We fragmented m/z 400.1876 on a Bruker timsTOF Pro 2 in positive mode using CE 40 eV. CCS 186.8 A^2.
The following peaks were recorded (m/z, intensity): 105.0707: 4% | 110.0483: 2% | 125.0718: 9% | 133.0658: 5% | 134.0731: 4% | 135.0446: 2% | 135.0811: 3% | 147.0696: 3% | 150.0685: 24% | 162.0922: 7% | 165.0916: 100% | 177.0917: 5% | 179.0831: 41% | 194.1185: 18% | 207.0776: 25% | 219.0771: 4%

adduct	[M+H]+
formula	C21H25N3O5
smiles	COc1ccc(NC(=O)C2CC(=O)N(CCc3ccc(OC)c(OC)c3)C2)cn1
